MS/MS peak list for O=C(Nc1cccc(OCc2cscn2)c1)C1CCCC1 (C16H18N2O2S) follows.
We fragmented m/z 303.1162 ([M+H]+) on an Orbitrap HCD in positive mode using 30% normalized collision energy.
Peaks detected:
41.0387 (22), 62.0185 (36), 69.0698 (999), 70.9950 (51), 97.0648 (76), 98.0059 (588), 116.0165 (817), 122.0601 (34), 146.0601 (34), 165.0068 (24), 207.0588 (958), 217.0433 (38), 285.1060 (83), 303.1164 (65)
